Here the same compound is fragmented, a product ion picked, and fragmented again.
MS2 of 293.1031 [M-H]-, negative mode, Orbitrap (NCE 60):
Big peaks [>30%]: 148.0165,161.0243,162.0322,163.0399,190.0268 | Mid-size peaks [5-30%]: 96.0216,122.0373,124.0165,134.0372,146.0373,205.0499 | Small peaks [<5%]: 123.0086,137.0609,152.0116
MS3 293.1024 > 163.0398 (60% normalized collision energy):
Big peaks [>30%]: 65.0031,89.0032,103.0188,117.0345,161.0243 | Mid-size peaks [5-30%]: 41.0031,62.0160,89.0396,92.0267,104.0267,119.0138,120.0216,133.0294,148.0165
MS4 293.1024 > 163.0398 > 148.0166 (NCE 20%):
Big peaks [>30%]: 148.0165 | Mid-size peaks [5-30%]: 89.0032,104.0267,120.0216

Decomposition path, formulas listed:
C15H17O6- -(C6H10O3)-> C9H7O3- -(CH3)-> C8H4O3-
formula	C15H18O6
class	Isocoumarins and derivatives
name	3-(2,4-dihydroxypentyl)-8-hydroxy-6-methoxyisochromen-1-one
smiles	COc1cc(O)c2c(=O)oc(CC(O)CC(C)O)cc2c1
